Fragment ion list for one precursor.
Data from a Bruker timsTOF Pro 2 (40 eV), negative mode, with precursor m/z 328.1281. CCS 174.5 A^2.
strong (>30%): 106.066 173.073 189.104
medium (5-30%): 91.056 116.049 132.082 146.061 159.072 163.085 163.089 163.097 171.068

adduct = [M-H]-
formula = C15H18F3N3O2
smiles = CNC(=O)c1cc(C)ccc1NC1CCN(CC(F)(F)F)C1=O
